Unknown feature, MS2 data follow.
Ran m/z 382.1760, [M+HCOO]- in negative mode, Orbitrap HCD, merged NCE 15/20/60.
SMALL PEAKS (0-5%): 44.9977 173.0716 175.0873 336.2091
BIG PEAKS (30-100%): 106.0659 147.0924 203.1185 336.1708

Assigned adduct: [M+HCOO]-. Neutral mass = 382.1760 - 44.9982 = 337.1778 Da.
Within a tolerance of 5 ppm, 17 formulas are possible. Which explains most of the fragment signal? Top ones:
C15H24ClN7 -1.1 ppm, 100%
C10H21F2N9O2 -2.5 ppm, 98%
C18H22F3N3 +3.6 ppm, 72%
C20H23N3O2 -3.6 ppm, 100%
C16H19N9 +4.3 ppm, 72%
Same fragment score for C20H23N3O2 and C15H24ClN7; reported formula C20H23N3O2 (error -3.6 ppm, RDBE 11).
Annotated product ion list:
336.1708 C20H22N3O2-, loss of formic acid from the adduct (CH2O2)
203.1185 C12H15N2O-, loss of C9H9NO3
147.0924 C9H11N2-, loss of C12H13NO4
106.0659 C7H8N-, loss of C14H16N2O4
Answer: C20H23N3O2, CCC(=O)N1CCCc2ccc(NC(=O)Nc3cccc(C)c3)cc21
Be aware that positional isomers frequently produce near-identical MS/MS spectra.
